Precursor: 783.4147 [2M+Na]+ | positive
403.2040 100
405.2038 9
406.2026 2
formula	C20H32N2O3S
precursor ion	C40H64N4NaO6S2+
instrument	Bruker timsTOF Pro 2
collision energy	40 eV
ccs	289.5
